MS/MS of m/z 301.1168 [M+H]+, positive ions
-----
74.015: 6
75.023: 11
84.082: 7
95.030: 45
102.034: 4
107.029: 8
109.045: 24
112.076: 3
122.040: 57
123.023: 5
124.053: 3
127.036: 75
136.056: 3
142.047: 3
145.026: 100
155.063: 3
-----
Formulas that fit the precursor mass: C11H16F4N2O3 (-0.6 ppm), C10H21ClN2O6 (+2.4 ppm), C14H15F3N2O2 (+3.2 ppm), C11H22ClFN2O2S (+6.9 ppm), C11H16N4O6 (+8.5 ppm); 42 CHNOPSFCl formulas within 10 ppm. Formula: C14H15F3N2O2. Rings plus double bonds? 7. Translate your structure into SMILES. NC(=O)C1CCCN(C(=O)C(F)(F)c2ccc(F)cc2)C1. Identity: 1-[2,2-difluoro-2-(4-fluorophenyl)acetyl]piperidine-3-carboxamide. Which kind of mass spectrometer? Bruker timsTOF Pro 2. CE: 60 eV. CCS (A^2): 231.7.
